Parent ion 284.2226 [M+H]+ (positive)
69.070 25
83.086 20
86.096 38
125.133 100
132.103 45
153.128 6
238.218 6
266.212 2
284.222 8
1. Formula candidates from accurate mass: C16H29NO3 (+2.0 ppm), C14H26FN5 (-6.7 ppm), C9H26FN7O2 (+7.5 ppm)
2. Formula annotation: C16H29NO3
3. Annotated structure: O=C(O)C(CC(C)C)NC(=O)C1CCC(C(C)C)CC1
4. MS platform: Bruker timsTOF Pro 2
5. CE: 20 eV
6. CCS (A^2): 175.0
